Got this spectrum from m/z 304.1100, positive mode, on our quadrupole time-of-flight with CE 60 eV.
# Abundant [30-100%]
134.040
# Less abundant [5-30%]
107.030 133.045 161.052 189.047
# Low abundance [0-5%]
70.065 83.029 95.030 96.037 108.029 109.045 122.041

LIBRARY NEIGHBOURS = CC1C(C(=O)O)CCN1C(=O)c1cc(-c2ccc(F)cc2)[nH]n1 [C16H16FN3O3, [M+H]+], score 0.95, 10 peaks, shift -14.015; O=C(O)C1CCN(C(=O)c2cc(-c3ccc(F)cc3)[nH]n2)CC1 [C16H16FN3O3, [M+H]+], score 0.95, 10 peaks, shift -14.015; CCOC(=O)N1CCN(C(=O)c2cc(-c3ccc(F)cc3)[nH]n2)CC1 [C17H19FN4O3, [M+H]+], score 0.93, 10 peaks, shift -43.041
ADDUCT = [M+H]+
FORMULA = C15H14FN3O3
FRAGMENTS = 189.047 C10H6FN2O+, 161.052 C9H6FN2+, 95.030 C6H4F+
RDBE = 10
GROUPS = carboxylic acid; amide; benzene ring; pyrrolidine; pyrazole; aryl fluoride
SMILES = O=C(O)C1CCCN1C(=O)c1cc(-c2ccc(F)cc2)[nH]n1
